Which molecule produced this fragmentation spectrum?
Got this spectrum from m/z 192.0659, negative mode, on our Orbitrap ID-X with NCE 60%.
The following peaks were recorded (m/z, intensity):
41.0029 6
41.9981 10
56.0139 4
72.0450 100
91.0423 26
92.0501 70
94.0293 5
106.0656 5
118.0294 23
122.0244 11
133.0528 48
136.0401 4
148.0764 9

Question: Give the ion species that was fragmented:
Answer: [M-H]-
Question: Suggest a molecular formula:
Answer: C10H11NO3
Question: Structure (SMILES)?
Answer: OC(=O)c1ccc(N(C)C(C)=O)cc1
